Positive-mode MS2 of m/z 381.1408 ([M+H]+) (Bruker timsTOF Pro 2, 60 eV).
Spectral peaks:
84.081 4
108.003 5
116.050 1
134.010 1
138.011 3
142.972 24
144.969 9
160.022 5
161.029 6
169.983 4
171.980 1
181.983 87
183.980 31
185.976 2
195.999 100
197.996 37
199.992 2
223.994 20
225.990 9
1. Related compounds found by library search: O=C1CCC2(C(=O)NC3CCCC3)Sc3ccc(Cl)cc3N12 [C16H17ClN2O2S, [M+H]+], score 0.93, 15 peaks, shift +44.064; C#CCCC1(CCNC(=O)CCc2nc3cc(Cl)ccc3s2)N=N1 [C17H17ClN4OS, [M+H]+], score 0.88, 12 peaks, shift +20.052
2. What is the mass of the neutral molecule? 380.1325
3. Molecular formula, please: C19H25ClN2O2S
4. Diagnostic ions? 84.081 = tetrahydropyridinium (piperidine type)
5. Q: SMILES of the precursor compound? CC(C)COC1CCN(C(=O)CCc2nc3cc(Cl)ccc3s2)CC1
